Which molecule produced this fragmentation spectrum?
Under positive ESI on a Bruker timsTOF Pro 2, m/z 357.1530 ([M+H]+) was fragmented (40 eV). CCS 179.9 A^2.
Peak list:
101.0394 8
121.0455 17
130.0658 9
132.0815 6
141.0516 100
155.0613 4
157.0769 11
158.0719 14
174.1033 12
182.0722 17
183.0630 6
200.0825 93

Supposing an [M+H]+ ion, M works out to 357.1530 - 1.0073 = 356.1457 Da.
Tolerance 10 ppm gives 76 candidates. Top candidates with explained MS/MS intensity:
C14H16N10O2 -0.1 ppm, 94%
C16H19F3N4O2 -0.8 ppm, 94%
C19H18F2N4O +2.4 ppm, 100%
C11H17FN10O3 -3.3 ppm, 94%
Formula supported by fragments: C19H18F2N4O, +2.4 ppm, RDBE 12.
Here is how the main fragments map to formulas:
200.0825 C11H10N3O+, loss of C8H9F2N
141.0516 C8H7F2+, loss of C11H12N4O
So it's Cn1cc(-c2ccccc2)c(NC(=O)NCCc2cc(F)cc(F)c2)n1, which fits C19H18F2N4O.
